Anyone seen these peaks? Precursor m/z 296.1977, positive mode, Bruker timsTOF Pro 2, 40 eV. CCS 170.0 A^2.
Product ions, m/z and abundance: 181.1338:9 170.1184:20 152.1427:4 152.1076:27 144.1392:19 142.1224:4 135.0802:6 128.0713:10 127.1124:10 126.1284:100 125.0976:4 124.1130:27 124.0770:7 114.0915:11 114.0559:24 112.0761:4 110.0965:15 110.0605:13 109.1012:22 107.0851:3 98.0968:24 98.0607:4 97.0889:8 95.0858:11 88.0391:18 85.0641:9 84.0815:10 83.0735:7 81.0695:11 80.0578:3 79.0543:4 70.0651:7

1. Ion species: [M+H]+
2. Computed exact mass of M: 295.1896
3. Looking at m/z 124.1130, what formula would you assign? C8H14N+
4. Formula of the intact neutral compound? C15H25N3O3
5. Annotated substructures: alcohol, urea, piperidine
6. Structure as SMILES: C1CCC(CC)(CO)CN1C(=O)Nc1c(C)noc1CC
